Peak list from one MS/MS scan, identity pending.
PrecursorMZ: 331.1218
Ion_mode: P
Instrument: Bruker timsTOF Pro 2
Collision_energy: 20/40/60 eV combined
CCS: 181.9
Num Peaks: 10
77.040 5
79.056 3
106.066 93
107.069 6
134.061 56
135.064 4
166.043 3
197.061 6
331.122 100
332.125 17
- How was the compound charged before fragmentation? [M+H]+
- Empirical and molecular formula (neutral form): C18H19ClN2O2
- What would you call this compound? 4-{[2-(2-chlorophenyl)morpholin-4-yl]methyl}benzamide
- Annotation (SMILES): NC(=O)c1ccc(CN2CCOC(c3ccccc3Cl)C2)cc1
